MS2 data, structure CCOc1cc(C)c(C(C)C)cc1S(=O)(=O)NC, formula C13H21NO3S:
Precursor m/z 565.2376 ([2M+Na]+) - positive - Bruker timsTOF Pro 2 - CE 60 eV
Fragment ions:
Major (30-100%): 294.114 | Moderate (5-30%): 155.130	186.092	250.052 | Minor (0-5%): 111.064	172.078
